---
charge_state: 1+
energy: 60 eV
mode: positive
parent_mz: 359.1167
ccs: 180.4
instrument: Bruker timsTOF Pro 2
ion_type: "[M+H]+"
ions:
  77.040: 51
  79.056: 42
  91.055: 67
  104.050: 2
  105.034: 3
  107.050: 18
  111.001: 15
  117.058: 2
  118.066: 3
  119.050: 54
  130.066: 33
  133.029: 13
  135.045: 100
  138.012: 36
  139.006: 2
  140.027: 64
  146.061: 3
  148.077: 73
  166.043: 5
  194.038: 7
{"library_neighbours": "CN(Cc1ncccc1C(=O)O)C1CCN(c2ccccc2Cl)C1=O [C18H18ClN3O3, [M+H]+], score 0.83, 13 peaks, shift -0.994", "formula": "C19H19ClN2O3", "diagnostic_ions": "91.055 = benzyl/tropylium; 77.040 = phenyl", "rdbe": "11", "name": "2-({[1-(2-chlorophenyl)-2-oxopyrrolidin-3-yl](methyl)amino}methyl)benzoic acid", "smiles": "CN(Cc1ccccc1C(=O)O)C1CCN(c2ccccc2Cl)C1=O"}
